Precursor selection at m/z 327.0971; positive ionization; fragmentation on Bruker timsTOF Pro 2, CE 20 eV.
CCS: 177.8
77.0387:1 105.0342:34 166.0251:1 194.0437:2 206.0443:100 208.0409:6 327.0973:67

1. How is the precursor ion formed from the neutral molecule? [M+H]+
2. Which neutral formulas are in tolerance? C10H19F4O5P (-2.5 ppm), C18H15FN2OS (+2.8 ppm), C13H21F2O3PS (-5.8 ppm), C10H12ClFN10 (-6.4 ppm); 78 CHNOPSFCl formulas within 10 ppm
3. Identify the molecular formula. C18H15FN2OS
4. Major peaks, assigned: 206.0443 C11H9FNS+, 105.0342 C7H5O+
5. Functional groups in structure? amide, benzene ring, thiazole, aryl fluoride
6. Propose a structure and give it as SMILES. c1ccc(C(=O)NCc2nc(-c3ccc(F)cc3)c(C)s2)cc1
